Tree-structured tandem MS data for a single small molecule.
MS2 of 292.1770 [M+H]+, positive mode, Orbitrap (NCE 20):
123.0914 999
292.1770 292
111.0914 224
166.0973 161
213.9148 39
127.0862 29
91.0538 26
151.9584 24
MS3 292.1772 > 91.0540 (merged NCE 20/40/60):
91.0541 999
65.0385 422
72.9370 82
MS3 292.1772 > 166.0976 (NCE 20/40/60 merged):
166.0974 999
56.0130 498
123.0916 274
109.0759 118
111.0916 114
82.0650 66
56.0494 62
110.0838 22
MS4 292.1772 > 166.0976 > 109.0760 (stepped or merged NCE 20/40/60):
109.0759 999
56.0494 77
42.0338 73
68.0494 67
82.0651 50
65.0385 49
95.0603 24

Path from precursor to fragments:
C14H22N5O2+ -(C6H10N2O)-> C8H12N3O+ -(C2H3NO)-> C6H9N2+
Question: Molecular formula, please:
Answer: C14H21N5O2
Question: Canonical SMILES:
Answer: CCc1onc(C)c1NC(=O)NCc1c(C)nn(C)c1C
